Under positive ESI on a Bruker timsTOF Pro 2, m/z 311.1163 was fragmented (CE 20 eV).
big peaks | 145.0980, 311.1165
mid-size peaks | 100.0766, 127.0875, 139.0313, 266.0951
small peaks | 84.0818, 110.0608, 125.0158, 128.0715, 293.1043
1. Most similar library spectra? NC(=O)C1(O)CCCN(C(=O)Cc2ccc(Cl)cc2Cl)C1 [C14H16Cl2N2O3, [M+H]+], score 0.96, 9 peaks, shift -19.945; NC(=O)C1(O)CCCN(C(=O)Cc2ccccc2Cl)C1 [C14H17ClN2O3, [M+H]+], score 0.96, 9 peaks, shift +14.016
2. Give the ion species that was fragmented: [M+H]+
3. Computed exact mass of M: 310.1084
4. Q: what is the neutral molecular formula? C15H19ClN2O3
5. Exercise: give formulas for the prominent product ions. 266.0951 C14H17ClNO2+; 145.0980 C6H13N2O2+; 127.0875 C6H11N2O+
6. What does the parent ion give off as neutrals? CH3NO (formamide (or NH3 + CO)) to 266.0951
7. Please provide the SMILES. NC(=O)C1(O)CCCN(C(=O)CCc2ccc(Cl)cc2)C1
8. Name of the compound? 1-[3-(4-chlorophenyl)propanoyl]-3-hydroxypiperidine-3-carboxamide
